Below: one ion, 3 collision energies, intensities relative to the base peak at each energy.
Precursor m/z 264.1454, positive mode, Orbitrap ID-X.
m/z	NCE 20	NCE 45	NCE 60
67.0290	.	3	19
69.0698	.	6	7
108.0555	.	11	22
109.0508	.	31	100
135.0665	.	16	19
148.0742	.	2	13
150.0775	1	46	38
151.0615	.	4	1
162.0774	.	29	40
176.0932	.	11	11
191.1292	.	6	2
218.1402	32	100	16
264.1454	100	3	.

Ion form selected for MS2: [M+H]+
Assigned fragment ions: 218.1402 C11H16N5+; 176.0932 C8H10N5+; 162.0774 C7H8N5+; 150.0775 C6H8N5+; 135.0665 C6H7N4+
Elemental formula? C12H17N5O2
Assigned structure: c1(NC(CCCC)C(=O)O)cc(C)nc2ncnn12
